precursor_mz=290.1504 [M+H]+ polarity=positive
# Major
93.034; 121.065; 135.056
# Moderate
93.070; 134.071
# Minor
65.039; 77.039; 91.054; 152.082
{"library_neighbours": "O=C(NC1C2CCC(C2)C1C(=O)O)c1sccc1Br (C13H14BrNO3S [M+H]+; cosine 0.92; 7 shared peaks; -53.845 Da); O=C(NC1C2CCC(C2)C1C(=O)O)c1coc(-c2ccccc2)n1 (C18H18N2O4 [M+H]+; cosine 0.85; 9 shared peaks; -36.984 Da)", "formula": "C15H19N3O3", "fragments": "135.056 C7H7N2O+, 121.065 C8H9O+, 93.034 C6H5O+", "smiles": "O=C(NC1C2CCC(C2)C1C(=O)O)c1cc2n(n1)CCC2", "instrument": "Bruker timsTOF Pro 2", "collision_energy": "40 eV", "ccs": "166.5"}
